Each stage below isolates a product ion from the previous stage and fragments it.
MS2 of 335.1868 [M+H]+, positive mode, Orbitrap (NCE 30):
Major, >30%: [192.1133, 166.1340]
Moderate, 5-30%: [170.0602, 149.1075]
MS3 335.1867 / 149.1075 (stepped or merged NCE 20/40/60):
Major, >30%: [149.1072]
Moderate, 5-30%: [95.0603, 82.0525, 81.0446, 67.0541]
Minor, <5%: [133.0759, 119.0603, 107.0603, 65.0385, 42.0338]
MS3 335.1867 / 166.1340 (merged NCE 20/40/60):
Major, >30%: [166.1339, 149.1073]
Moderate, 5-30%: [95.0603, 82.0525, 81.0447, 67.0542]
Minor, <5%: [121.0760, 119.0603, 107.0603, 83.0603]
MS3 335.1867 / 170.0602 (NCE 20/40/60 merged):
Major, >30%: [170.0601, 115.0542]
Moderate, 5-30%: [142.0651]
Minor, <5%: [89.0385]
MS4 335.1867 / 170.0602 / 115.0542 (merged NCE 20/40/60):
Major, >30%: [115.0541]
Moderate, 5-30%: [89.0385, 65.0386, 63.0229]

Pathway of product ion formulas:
C20H23N4O+, minus C11H10N2O gives C9H13N2+
C20H23N4O+, minus C11H7NO gives C9H16N3+
C20H23N4O+, minus C9H15N3 gives C11H8NO+, minus C2HNO gives C9H7+
formula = C20H22N4O
smiles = O=C(c1ccc(-c2ccccc2)[nH]1)N1CCC(Cc2ncc[nH]2)CC1
